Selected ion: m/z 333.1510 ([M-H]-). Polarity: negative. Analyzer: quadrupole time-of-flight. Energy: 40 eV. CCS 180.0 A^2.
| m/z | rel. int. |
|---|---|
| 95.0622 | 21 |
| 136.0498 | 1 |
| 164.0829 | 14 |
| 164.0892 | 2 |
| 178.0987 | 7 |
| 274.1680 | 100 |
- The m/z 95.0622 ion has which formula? C5H7N2-
- Neutral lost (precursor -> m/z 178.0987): C6H9N3S
- What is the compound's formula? C15H22N6OS
- double_bond_equivalents: 8
- Present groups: amide, tertiary amine, piperidine, pyrazole
- SMILES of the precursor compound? Cc1cc(C)n(CC2CCCCN2CC(=O)Nc2nncs2)n1
